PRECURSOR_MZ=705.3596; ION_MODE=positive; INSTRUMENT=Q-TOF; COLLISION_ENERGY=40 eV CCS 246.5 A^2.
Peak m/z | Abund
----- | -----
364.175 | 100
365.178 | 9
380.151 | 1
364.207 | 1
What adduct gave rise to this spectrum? [2M+Na]+. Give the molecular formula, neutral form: C18H23N5O2.
